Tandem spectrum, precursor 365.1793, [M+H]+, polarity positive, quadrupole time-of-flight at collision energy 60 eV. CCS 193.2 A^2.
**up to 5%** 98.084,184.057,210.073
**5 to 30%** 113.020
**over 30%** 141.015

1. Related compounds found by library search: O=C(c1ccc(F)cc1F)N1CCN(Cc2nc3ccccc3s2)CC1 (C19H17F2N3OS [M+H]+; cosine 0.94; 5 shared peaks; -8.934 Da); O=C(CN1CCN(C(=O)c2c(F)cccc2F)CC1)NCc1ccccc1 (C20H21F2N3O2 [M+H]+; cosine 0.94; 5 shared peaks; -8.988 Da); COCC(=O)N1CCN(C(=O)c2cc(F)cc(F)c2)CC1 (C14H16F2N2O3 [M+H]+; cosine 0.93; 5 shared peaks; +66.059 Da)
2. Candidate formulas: C18H22F2N4O2 (+2.6 ppm), C16H28O9 (-3.6 ppm), C18H31ClFO2P (-3.8 ppm); 65 CHNOPSFCl formulas within 10 ppm
3. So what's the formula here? C18H22F2N4O2
4. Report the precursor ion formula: C18H23F2N4O2+
5. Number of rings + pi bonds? 9
6. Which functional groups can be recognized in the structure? amide; tertiary amine; benzene ring; piperazine; aryl fluoride
7. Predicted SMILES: c1(F)ccc(F)cc1C(=O)N1CCN(Cc2noc(CC(C)C)n2)CC1
